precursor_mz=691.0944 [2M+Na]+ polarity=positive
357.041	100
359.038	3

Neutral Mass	334.0520
Formula	C16H12ClFN2O3
Fragments	357.041 C16H12ClFN2NaO3+
Instrument	Bruker timsTOF Pro 2
Collision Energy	20 eV
Ccs	250.9
